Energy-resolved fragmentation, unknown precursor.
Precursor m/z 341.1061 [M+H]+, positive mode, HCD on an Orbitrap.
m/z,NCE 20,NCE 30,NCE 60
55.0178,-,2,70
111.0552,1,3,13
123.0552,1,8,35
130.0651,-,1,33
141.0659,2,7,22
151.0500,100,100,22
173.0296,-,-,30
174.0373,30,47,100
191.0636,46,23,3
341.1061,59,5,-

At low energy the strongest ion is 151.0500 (C7H7N2O2+), but at high energy 174.0373 (C10H8NS+) outgrows it.
Identify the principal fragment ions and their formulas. 191.0636 C10H11N2S+; 174.0373 C10H8NS+; 173.0296 C10H7NS+; 151.0500 C7H7N2O2+; 123.0552 C6H7N2O+; 111.0552 C5H7N2O+; 55.0178 C3H3O+. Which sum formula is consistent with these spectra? C17H16N4O2S. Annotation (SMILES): c1csc(-c2ncccc2CNC(=O)Cn2cnc(C)cc2=O)c1.
